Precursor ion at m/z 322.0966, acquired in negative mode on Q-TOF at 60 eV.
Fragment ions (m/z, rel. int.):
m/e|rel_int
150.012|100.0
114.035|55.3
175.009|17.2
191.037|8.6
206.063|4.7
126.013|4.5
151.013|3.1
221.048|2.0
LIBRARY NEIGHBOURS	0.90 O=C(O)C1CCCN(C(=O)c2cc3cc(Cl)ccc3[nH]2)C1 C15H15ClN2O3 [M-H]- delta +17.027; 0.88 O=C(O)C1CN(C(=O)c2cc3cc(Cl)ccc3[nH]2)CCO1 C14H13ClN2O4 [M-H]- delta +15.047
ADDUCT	[M-H]-
NEUTRAL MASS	323.1037
FORMULA	C15H18ClN3O3
FRAGMENTS	191.037 C10H8ClN2-, 175.009 C9H4ClN2-
SMILES	Cc1nn(-c2ccc(Cl)cc2)cc1C(=O)NC(C)(CO)CO
